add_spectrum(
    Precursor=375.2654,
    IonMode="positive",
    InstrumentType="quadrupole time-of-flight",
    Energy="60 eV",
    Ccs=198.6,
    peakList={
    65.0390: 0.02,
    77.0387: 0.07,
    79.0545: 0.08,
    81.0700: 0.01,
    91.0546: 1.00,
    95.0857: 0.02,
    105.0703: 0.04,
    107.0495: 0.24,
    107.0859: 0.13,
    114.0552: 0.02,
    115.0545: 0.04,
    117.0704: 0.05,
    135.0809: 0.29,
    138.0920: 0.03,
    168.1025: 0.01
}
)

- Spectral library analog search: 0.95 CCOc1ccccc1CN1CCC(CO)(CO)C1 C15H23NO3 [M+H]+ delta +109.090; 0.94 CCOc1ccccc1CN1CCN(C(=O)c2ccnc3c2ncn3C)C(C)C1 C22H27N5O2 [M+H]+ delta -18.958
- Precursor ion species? [M+H]+
- Neutral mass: 374.2569
- Candidate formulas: C22H34N2O3 (+3.2 ppm), C22H34F4 (-4.1 ppm), C12H32F2N8O3 (+4.2 ppm); 21 CHNOPSFCl formulas within 10 ppm
- Identify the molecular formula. C22H34N2O3
- Annotate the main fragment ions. 135.0809 C9H11O+; 107.0859 C8H11+; 107.0495 C7H7O+; 91.0546 C7H7+; 79.0545 C6H7+
- Equivalents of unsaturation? 7
- What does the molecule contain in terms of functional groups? urea; benzene ring; pyrrolidine
- What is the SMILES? CCOc1ccccc1C(CC(C)C)NC(=O)N1CCC2(CCCOC2)C1
